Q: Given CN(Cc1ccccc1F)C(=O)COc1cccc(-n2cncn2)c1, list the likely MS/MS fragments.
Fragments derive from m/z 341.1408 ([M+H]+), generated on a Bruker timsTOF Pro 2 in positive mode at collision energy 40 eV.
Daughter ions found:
79.042	3
83.029	3
104.062	4
109.045	100	C7H6F+
124.057	8	C7H7FN+
133.064	13	C9H9O+
138.072	5	C8H9FN+
144.056	3	C8H6N3+
147.056	6
161.059	28	C10H9O2+
162.066	17	C8H8N3O+
162.091	3	C10H12NO+
166.068	3	C9H9FNO+
174.067	14
180.083	10	C10H11FNO+
341.141	10	C18H18FN4O2+
CCS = 170.2
